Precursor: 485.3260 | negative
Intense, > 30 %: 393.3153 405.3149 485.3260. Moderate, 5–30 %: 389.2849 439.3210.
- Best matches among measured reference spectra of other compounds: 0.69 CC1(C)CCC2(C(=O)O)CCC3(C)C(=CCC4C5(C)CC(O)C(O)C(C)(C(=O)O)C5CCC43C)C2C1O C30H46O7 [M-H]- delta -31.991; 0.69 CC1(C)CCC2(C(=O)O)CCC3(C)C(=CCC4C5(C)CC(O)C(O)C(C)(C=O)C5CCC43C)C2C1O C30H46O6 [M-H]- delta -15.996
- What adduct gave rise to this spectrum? [M-H]-
- Based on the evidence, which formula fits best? C30H46O5
- Class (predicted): Triterpenoids
- NP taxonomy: Terpenoids / Triterpenoids / Oleanane triterpenoids
- Which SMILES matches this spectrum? CC1(C)CCC2(C(=O)O)C(O)CC3(C)C(=CCC4C5(C)CCC(O)C(C)(C=O)C5CCC43C)C2C1
- What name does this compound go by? Quillaic acid
- Instrument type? Orbitrap ID-X
- Which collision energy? NCE 45
